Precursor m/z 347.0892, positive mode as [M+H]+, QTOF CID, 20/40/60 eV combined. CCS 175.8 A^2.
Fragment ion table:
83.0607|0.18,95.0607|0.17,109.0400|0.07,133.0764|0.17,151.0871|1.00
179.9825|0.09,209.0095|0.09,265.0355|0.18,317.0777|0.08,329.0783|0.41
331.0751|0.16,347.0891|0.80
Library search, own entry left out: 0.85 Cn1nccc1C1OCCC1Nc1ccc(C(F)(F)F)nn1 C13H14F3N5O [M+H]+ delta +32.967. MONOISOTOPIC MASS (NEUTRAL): 346.0808. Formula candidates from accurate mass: C12H19ClF3N2O2P (-1.6 ppm), C14H11FN6O4 (-1.9 ppm), C14H14ClF3N4O (+3.2 ppm), C10H23N2O5PS2 (+9.6 ppm); 112 CHNOPSFCl formulas within 10 ppm. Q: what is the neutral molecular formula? C14H14ClF3N4O. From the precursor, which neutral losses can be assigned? H2O (water) to 329.0783. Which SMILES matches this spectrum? O1CCC(Nc2ncc(C(F)(F)F)cc2Cl)C1c1ccnn1C.
